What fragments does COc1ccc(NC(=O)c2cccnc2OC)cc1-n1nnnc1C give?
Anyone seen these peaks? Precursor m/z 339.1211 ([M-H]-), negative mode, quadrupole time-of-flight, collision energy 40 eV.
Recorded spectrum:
mid (5 to 30%): 145.064,146.036,159.044,161.036,173.022,173.036,187.039,188.046
high (over 30%): 119.026,160.051,172.052,281.069
